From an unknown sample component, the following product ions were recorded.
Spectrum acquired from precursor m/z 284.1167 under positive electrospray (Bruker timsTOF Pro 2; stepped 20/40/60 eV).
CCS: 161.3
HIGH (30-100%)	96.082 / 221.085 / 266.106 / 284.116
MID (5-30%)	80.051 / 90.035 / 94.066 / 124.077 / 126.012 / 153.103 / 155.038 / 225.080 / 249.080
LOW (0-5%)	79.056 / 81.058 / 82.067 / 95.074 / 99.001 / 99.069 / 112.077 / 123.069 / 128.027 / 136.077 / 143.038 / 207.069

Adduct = [M+H]+
Neutral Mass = 283.1088
Neutral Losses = H2O (water) to 266.106
Formula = C13H18ClN3O2
Groups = amide, alcohol, tertiary amine, pyridine, piperidine, aryl chloride
Smiles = NC(=O)CC1(O)CCCN(Cc2ncccc2Cl)C1
